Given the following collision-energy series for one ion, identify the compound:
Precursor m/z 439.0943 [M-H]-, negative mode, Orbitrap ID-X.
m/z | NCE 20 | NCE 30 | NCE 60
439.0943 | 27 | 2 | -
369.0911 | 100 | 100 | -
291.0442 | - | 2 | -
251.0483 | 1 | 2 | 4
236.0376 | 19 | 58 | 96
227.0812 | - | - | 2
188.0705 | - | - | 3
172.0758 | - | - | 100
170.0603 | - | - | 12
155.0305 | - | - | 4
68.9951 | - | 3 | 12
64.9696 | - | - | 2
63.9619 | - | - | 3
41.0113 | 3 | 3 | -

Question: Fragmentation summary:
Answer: 369.0911 C19H17N2O4S-, 236.0376 C11H10NO3S-, 68.9951 CF3-
Question: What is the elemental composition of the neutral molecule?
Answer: C20H19F3N2O4S
Question: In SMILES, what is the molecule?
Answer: O=C1CCc2cc(S(=O)(=O)NCC(O)(c3ccccc3)C(F)(F)F)cc3c2N1CC3
